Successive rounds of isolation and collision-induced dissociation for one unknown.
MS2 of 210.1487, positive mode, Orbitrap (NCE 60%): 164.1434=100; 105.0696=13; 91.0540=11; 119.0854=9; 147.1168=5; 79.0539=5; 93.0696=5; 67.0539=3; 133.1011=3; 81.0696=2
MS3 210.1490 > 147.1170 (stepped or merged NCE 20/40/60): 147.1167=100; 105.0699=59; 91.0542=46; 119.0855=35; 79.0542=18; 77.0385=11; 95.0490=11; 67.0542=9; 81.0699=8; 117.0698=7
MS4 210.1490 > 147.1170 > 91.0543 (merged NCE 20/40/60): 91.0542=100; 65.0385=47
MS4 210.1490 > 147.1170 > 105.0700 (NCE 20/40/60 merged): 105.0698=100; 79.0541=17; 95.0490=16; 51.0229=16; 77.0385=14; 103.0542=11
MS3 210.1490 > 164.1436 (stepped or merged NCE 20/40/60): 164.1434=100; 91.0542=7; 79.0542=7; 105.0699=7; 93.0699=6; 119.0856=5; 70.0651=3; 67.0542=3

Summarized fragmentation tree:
C12H20NO2+ -(CH5NO2)-> C11H15+ -(C4H8)-> C7H7+
C12H20NO2+ -(CH5NO2)-> C11H15+ -(C3H6)-> C8H9+
C12H20NO2+ -(CH2O2)-> C11H18N+
What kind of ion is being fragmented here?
[M+H]+
Give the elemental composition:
C12H19NO2
SMILES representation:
NC(C(=O)O)C12CC3CC(CC(C3)C1)C2
